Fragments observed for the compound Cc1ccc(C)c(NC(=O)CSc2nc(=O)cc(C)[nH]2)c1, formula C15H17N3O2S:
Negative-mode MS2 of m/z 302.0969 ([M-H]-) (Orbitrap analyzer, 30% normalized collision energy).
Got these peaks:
mz  Abund  ion
141.012  10  C5H5N2OS-
145.076  5
155.028  10  C6H7N2OS-
181.007  3  C7H5N2O2S-
228.113  100
